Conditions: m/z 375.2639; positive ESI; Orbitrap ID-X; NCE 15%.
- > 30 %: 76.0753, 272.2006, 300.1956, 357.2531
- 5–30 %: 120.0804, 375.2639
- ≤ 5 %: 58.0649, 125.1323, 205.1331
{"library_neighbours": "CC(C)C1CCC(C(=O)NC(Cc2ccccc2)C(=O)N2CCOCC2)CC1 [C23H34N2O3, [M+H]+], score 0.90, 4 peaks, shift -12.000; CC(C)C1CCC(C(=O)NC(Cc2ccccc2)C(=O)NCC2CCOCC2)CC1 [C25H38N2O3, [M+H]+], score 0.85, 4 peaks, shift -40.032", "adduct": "[M+H]+", "formula": "C22H34N2O3", "fragments": "357.2531 C22H33N2O2+, 300.1956 C19H26NO2+, 272.2006 C18H26NO+, 120.0804 C8H10N+, 76.0753 C3H10NO+", "neutral_losses": "H2O (water) to 357.2531", "smiles": "CC(CO)NC(=O)C(Cc1ccccc1)NC(=O)C1CCC(C(C)C)CC1"}
